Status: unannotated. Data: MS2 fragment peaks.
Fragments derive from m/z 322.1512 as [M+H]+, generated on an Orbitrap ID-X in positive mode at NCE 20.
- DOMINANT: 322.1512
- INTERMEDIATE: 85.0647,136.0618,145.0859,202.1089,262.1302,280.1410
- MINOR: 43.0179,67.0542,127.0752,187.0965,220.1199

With [M+H]+ as the ion type, we get M = 322.1512 - 1.0073 = 321.1439.
We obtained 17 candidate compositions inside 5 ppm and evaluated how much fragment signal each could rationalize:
C14H19N5O4 +0.7 ppm, 100%
C12H21F2N5OS +1.4 ppm, 78%
C14H27NO3S2 +2.1 ppm, 64%
C11H20FN5O5 -2.9 ppm, 67%
C10H23F3N3O3P +3.1 ppm, 71%
Checked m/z 145.0859 again - fits C7H13O3+ under C14H19N5O4, nothing fits under C12H21F2N5OS.
The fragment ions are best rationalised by C14H19N5O4 (delta +0.7 ppm, RDBE 8).
Annotated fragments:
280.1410 C12H18N5O3+, loss of ketene (C2H2O)
262.1302 C12H16N5O2+, loss of acetic acid (C2H4O2)
202.1089 C10H12N5+, loss of C4H8O4
187.0965 C9H15O4+, loss of C5H5N5
145.0859 C7H13O3+, loss of C7H7N5O
136.0618 C5H6N5+, loss of C9H14O4
85.0647 C5H9O+, loss of C9H11N5O3
These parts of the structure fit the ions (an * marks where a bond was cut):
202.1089 *CC(C*)CCn1cnc2cnc(N)nc21
187.0965 *CCC(COC(C)=O)COC(C)=O
136.0618 *n1cnc2cnc(N)nc21
Compound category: Purines and purine derivatives
Matched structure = famciclovir, C14H19N5O4, CC(=O)OCC(CCn1cnc2cnc(N)nc21)COC(C)=O
Isomers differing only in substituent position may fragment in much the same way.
